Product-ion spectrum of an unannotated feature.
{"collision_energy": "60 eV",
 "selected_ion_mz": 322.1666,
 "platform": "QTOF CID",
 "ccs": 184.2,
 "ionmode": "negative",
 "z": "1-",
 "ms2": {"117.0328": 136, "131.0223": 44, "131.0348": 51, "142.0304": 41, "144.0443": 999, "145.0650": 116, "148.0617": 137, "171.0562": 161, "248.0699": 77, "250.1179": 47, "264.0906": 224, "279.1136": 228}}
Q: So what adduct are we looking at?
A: [M-H]-
Q: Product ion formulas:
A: 279.1136 C15H13N5O-, 264.0906 C14H10N5O-, 248.0699 C14H8N4O-, 148.0617 C6H6N5-, 145.0650 C10H9O-, 131.0348 C6H3N4-, 117.0328 C8H5O-
Q: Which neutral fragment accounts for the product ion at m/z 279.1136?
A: C3H7
Q: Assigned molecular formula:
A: C18H21N5O
Q: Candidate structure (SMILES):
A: COc1ccc(C2(CNc3ncnc4c3cnn4C)CCC2)cc1
Q: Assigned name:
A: N-{[1-(4-methoxyphenyl)cyclobutyl]methyl}-1-methyl-1H-pyrazolo[3,4-d]pyrimidin-4-amine
